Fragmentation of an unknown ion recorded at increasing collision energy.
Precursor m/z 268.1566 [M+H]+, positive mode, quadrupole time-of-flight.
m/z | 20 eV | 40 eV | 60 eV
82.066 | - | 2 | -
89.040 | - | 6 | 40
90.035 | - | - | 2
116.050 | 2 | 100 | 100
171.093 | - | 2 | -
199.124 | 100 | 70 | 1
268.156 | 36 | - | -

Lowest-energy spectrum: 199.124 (C13H15N2+) on top. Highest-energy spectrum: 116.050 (C8H6N+) on top.
- What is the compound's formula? C15H17N5
- Structural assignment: N#Cc1cccc(CN2CCCCC2c2nnc[nH]2)c1
- Known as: 3-{[2-(4H-1,2,4-triazol-3-yl)piperidin-1-yl]methyl}benzonitrile
